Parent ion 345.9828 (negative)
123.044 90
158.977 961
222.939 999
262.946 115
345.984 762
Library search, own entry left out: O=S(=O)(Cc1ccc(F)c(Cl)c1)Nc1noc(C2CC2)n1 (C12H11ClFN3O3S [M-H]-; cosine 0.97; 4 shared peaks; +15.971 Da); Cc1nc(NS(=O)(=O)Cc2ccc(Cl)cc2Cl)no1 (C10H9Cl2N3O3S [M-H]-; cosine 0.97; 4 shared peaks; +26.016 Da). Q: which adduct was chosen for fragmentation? [M-H]-. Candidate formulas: C12H11Cl2N3O3S (+0.7 ppm), C8H12ClFN3O5PS (-2.0 ppm), C9H11ClFNO8S (+6.6 ppm), C16H2ClF4N3 (+7.9 ppm), C9H6ClF4N3O5 (-9.0 ppm); 106 CHNOPSFCl formulas within 10 ppm. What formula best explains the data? C12H11Cl2N3O3S. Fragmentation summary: 222.939 C7H5Cl2O2S-; 158.977 C7H5Cl2-. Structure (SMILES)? O=S(=O)(Cc1ccc(Cl)c(Cl)c1)Nc1noc(C2CC2)n1. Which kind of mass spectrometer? Bruker timsTOF Pro 2. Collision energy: 20 eV. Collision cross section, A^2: 176.6.
